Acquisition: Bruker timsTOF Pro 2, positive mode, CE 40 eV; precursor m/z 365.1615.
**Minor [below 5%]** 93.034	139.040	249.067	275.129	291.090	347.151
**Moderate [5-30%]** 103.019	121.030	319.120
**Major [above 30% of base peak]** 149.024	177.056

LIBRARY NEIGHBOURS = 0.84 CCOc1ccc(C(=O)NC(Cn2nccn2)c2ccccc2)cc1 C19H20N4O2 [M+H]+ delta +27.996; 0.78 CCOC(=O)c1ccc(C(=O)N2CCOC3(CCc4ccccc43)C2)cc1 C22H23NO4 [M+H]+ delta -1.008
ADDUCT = [M+H]+
NEUTRAL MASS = 364.1535
CANDIDATE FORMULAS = C20H20N4O3 (+1.9 ppm), C10H18F2N10O3 (+3.0 ppm), C12H24F4N4O2S (-3.8 ppm), C18H19F3N4O (+8.6 ppm), C25H20N2O (-9.2 ppm); 84 CHNOPSFCl formulas within 10 ppm
FORMULA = C20H20N4O3
SMILES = CCOC(=O)c1ccc(C(=O)Nc2ccccc2-c2nc(CC)n[nH]2)cc1
